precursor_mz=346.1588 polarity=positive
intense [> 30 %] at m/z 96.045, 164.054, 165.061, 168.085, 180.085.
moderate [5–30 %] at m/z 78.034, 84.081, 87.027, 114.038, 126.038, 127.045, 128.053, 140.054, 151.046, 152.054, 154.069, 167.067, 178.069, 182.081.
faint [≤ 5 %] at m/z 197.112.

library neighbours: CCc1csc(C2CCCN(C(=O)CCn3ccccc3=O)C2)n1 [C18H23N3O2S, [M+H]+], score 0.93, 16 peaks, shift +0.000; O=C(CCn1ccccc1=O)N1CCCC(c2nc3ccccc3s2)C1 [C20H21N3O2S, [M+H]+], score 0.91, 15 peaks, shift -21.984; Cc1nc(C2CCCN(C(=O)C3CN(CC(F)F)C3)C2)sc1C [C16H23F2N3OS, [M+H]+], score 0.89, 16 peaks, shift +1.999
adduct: [M+H]+
formula: C18H23N3O2S
fragments: 180.085 C10H14NS+; 165.061 C9H11NS+; 96.045 C5H6NO+
rdbe: 9
groups: amide; pyridine; piperidine; thiazole
smiles: Cc1nc(C2CCCN(C(=O)CCn3ccccc3=O)C2)sc1C
instrument: Bruker timsTOF Pro 2
collision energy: 60 eV
ccs: 172.1
